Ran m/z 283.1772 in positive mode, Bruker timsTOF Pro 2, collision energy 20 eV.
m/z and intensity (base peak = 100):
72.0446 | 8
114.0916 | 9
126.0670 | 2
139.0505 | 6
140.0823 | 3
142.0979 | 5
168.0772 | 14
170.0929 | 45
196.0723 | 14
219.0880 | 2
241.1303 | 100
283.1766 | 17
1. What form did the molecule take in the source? [M+H]+
2. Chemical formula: C13H22N4O3
3. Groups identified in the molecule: lactam, urea, piperazine
4. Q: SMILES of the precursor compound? CCN(C(=O)N1CCN2C(=O)C(=O)NCC2C1)C(C)C
5. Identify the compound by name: N-ethyl-6,7-dioxo-N-(propan-2-yl)-octahydro-1H-[1,4]diazino[1,2-a]pyrazine-2-carboxamide
